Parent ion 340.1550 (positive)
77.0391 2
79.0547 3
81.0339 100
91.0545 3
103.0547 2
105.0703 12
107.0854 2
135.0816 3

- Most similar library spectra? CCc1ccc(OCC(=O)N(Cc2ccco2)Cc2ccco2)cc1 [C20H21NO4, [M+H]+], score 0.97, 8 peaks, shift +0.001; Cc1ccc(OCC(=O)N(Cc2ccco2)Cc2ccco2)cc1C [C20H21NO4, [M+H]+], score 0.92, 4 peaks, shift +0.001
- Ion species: [M+H]+
- Monoisotopic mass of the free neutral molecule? 339.1471
- Which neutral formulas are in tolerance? C20H21NO4 (+2.0 ppm), C13H26NO7P (+8.9 ppm), C16H17N7O2 (+9.9 ppm); 46 CHNOPSFCl formulas within 10 ppm
- Identify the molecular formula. C20H21NO4
- Can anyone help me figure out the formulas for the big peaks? 105.0703 C8H9+; 81.0339 C5H5O+; 79.0547 C6H7+
- Fragment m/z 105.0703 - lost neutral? C12H13NO4
- 2D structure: Cc1cccc(OCC(=O)N(Cc2ccco2)Cc2ccco2)c1C
- Compound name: 2-(2,3-dimethylphenoxy)-N,N-bis[(furan-2-yl)methyl]acetamide
- Which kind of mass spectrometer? Bruker timsTOF Pro 2
- Which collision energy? 60 eV
- Collision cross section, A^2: 182.9
